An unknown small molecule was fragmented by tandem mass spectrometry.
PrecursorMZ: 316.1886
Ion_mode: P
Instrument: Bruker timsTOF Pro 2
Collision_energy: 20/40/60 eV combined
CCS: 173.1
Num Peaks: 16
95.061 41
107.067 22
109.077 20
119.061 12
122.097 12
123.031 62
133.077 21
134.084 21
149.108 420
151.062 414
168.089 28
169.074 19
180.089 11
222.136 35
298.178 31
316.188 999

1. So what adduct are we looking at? [M+H]+
2. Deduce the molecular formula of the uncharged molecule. C15H21N7O
3. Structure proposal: CC1(C)Cc2[nH]ncc2CN(C(=O)c2nc3n(n2)CCCN3)C1
